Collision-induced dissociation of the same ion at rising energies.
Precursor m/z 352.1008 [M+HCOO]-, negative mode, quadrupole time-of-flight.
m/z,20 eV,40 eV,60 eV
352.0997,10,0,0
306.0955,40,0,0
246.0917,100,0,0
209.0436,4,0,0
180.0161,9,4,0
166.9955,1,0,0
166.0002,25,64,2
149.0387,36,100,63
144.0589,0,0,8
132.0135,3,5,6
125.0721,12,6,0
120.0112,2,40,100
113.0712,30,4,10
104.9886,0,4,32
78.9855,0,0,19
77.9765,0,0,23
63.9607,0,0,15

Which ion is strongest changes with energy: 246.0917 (C9H16N3O3S-) at the low end, 120.0112 (C3H6NO2S-) at the high end.
- Annotate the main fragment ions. 306.0955 C11H20N3O3S2-, 246.0917 C9H16N3O3S-, 166.0002 C4H8NO2S2-, 149.0387 C4H9N2O2S-, 125.0721 C6H9N2O-, 120.0112 C3H6NO2S-, 113.0712 C5H9N2O-, 104.9886 C2H3NO2S-
- Give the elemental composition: C11H21N3O3S2
- Structure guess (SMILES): C=C(C)CNC(=O)NCCS(=O)(=O)N1CCSCC1
- Identity: 3-(2-methylprop-2-en-1-yl)-1-[2-(thiomorpholine-4-sulfonyl)ethyl]urea
